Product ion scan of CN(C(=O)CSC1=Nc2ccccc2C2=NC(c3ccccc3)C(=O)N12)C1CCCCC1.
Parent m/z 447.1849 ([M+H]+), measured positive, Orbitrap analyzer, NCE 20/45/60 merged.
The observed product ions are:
83.0851 : 8
112.1116 : 13
126.1273 : 8
262.0974 : 10
278.0749 : 10
306.0697 : 26
334.0644 : 19
447.1844 : 100
